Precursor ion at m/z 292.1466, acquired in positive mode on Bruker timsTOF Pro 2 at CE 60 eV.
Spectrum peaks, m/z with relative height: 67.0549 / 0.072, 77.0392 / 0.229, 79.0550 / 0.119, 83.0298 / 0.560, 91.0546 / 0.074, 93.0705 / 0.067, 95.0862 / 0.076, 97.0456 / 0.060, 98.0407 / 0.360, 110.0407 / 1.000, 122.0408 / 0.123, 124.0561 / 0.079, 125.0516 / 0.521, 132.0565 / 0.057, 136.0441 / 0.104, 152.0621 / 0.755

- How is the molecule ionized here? [M+H]+
- Exact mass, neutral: 291.1383
- Single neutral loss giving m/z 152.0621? C8H12O2
- Molecular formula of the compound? C15H18FN3O2
- Top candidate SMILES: C1CC(CCC(=O)Nc2n[nH]c3cc(F)ccc23)CCO1
- Name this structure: N-(6-fluoro-1H-indazol-3-yl)-3-(oxan-4-yl)propanamide
